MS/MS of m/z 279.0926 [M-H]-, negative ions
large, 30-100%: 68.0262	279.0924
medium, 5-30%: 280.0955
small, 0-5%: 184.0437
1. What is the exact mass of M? 280.0994
2. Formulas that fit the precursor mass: C12H13F5N2 (0.0 ppm), C12H16N4O2S (+1.7 ppm), C10H18FN2O4P (+3.8 ppm), C11H18ClF5 (-6.6 ppm), C14H17ClN2O2 (+7.2 ppm); 28 CHNOPSFCl formulas within 10 ppm
3. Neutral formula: C12H16N4O2S
4. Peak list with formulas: 184.0437 C8H10NO2S-, 68.0262 C2H2N3-
5. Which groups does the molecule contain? sulfonamide, benzene ring
6. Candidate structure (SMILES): C(CNS(=O)(=O)c1ccc(C)cc1C)n1cncn1
7. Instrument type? Bruker timsTOF Pro 2
8. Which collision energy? stepped 20/40/60 eV
9. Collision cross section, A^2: 163.4
